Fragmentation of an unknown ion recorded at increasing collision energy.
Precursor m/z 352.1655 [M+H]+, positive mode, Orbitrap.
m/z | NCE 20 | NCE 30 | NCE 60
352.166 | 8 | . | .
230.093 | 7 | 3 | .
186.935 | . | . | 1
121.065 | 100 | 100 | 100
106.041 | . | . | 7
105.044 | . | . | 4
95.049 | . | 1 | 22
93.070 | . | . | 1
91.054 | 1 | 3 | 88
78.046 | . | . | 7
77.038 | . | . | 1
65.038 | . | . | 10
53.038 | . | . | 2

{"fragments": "121.065 C8H9O+; 95.049 C6H7O+; 91.054 C7H7+; 65.038 C5H5+", "formula": "C20H21N3O3", "smiles": "COc1cccc(CN(C)C(=O)c2cc(C3CC3)nc3onc(C)c23)c1"}
